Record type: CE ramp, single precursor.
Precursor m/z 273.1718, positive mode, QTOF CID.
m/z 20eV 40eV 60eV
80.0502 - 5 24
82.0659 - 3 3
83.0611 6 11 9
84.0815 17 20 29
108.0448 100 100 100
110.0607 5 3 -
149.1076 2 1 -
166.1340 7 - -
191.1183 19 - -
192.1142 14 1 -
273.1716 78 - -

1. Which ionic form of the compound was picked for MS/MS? [M+H]+
2. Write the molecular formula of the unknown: C15H20N4O
3. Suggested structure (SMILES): Cc1c[nH]cc1C(=O)N1CCCCC1c1ccnn1C
